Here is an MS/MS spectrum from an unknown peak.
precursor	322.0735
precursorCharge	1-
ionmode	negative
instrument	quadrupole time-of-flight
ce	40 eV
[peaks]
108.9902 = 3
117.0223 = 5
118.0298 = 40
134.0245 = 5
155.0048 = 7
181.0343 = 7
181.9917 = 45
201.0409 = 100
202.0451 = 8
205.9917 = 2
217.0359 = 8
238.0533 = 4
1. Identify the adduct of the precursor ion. [M-H]-
2. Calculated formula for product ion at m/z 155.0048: C6H5NO2S-
3. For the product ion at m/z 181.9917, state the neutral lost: C6H11F3
4. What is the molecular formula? C13H16F3NO3S
5. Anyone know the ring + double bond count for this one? 5
6. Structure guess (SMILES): CC(C)(C)S(=O)(=O)c1ccc(NC(=O)CC(F)(F)F)cc1
